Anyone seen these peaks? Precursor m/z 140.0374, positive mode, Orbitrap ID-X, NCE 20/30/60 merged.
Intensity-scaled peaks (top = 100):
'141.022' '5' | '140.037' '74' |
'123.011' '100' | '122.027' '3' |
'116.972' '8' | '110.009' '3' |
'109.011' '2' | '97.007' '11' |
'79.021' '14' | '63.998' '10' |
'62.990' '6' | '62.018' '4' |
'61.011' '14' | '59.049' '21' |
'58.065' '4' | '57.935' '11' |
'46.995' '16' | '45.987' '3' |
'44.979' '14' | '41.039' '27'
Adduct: [M+H]+
Neutral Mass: 139.0303
Precursor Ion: C3H10NO3S+
Neutral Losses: H3N (ammonia) to 123.011
Formula: C3H9NO3S
Class: Organosulfonic acids and derivatives
Name: 3-Amino-1-propanesulfonic acid
Smiles: NCCCS(=O)(=O)O
